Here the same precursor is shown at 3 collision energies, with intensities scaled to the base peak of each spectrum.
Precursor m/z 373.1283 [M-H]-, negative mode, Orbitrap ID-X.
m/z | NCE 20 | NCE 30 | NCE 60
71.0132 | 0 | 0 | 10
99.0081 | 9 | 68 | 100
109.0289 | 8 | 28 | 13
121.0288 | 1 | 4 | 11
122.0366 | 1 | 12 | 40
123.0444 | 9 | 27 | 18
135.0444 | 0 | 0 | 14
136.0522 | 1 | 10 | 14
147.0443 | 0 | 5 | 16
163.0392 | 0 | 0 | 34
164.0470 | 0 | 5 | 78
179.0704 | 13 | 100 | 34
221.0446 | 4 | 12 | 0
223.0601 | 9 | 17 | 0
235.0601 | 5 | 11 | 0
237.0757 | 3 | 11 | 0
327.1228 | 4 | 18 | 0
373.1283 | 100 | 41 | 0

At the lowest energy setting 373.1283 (C20H21O7-) is the base peak; at the highest, 99.0081 (C4H3O3-) is.
Peak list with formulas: 327.1228 C19H19O5-, 237.0757 C12H13O5-, 235.0601 C12H11O5-, 223.0601 C11H11O5-, 221.0446 C11H9O5-, 179.0704 C10H11O3-, 164.0470 C9H8O3-, 163.0392 C9H7O3-
Anyone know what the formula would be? C20H22O7
Which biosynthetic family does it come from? Shikimates and Phenylpropanoids > Lignans
Structure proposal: COc1cc(CC2COC(=O)C2(O)Cc2ccc(O)c(OC)c2)ccc1O
Which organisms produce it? Wikstroemia indica, Trachelospermum axillare, among others
